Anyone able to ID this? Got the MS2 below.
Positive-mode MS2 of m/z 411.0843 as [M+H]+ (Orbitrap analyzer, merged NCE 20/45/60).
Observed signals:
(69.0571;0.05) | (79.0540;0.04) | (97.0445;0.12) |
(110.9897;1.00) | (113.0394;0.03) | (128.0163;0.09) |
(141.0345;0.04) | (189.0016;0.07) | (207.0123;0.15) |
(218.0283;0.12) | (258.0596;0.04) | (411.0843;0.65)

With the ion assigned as [M+H]+, the free molecule has mass 411.0843 - 1.0073 = 410.0770.
129 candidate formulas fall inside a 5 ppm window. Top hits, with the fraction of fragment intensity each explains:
C18H19FN2O4S2 0.0 ppm, 100%
C12H18F4N2O7S -0.1 ppm, 98%
C16H13F3N6O2S -0.6 ppm, 100%
Fragment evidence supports C18H19FN2O4S2 and C16H13F3N6O2S equally; accepted formula C18H19FN2O4S2 at 0.0 ppm with RDBE 10.
Can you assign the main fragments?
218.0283 C8H9FNO3S+, loss of C10H11NOS
189.0016 C7H6FO3S+, loss of C11H14N2OS
128.0163 C5H6NOS+, loss of C13H14FNO3S
110.9897 C5H3OS+, loss of C13H17FN2O3S
97.0445 C6H6F+, loss of C12H14N2O4S2
Match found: C18H19FN2O4S2 / c1cc(F)cc(S(=O)(=O)N2CC3CC2CC3NC(=O)c2cccs2)c1OC
